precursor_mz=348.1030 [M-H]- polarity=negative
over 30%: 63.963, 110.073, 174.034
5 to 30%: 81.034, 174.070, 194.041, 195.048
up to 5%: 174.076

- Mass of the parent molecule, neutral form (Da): 349.1096
- Candidate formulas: C16H19N3O4S (+1.9 ppm), C14H16FN7OS (-5.2 ppm), C12H19N3O9 (-5.3 ppm); 85 CHNOPSFCl formulas within 10 ppm
- State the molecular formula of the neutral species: C16H19N3O4S
- Precursor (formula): C16H18N3O4S-
- Annotate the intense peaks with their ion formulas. 195.048 C10H11O2S-, 174.034 C5H8N3O2S-, 110.073 C5H8N3-, 63.963 O2S-
- Which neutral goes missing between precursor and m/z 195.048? C6H7N3O2
- Please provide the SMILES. CCn1cc(NS(=O)(=O)c2cc(C(=O)O)cc3c2CCCC3)cn1
- Which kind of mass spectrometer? Bruker timsTOF Pro 2
- Which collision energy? 40 eV
- Collision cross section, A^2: 180.4
